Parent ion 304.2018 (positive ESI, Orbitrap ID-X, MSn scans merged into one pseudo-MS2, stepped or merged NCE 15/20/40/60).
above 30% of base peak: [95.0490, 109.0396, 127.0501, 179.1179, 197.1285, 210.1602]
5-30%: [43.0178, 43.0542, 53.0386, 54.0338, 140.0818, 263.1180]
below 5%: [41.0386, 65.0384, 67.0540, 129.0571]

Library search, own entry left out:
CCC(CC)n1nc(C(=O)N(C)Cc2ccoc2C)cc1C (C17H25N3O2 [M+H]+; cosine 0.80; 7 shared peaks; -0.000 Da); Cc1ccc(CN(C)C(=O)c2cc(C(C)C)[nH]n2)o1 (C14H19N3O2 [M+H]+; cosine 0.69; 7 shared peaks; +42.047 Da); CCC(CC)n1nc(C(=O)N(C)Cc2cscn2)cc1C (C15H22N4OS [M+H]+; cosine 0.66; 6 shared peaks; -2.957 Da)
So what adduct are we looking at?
[M+H]+
Monoisotopic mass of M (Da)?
303.1947
Which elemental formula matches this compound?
C17H25N3O2
Any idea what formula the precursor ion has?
C17H26N3O2+
Write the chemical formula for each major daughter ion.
210.1602 C11H20N3O+, 109.0396 C5H5N2O+, 95.0490 C6H7O+
Key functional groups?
amide; furan; pyrazole
Can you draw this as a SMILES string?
CCC(CC)n1nc(C(=O)N(C)Cc2ccc(C)o2)cc1C
